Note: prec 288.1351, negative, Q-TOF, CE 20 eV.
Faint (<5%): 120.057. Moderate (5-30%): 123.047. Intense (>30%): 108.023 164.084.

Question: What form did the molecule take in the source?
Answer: [M-H]-
Question: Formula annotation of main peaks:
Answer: 164.084 C8H10N3O-; 123.047 C7H7O2-; 120.057 C6H6N3-
Question: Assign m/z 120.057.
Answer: C6H6N3-
Question: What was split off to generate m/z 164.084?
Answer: C7H8O2
Question: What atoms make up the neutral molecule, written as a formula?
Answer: C15H19N3O3
Question: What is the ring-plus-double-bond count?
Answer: 8
Question: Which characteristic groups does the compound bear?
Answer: amide, methoxy, benzene ring, pyrazole
Question: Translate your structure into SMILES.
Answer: COc1ccc(OC(C)CNC(=O)c2cc(C)n[nH]2)cc1
